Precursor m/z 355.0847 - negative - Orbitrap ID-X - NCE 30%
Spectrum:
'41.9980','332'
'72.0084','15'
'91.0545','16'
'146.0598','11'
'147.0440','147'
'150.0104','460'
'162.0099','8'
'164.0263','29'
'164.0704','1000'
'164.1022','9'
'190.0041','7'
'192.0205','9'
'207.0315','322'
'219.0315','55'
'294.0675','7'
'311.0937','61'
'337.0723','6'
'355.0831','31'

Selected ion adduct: [M-H]-. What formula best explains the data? C19H17ClN2O3. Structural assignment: O=C(Cn1ccc2ccc(Cl)cc21)NC(Cc1ccccc1)C(=O)O.
